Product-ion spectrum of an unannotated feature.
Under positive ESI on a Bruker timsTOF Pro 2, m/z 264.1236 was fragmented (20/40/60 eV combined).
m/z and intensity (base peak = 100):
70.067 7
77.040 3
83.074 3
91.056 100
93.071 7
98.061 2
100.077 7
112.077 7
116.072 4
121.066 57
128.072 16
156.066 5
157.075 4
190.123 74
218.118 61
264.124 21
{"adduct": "[M+H]+", "formula": "C14H17NO4", "rdbe": "7", "groups": "carboxylic acid; amide; benzene ring; pyrrolidine", "smiles": "Cc1ccccc1OCC(=O)N1CCCC1C(=O)O"}
